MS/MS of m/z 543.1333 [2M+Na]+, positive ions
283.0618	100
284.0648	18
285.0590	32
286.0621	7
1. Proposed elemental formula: C14H13ClN2O
2. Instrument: Bruker timsTOF Pro 2
3. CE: 20 eV
4. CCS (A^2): 225.4
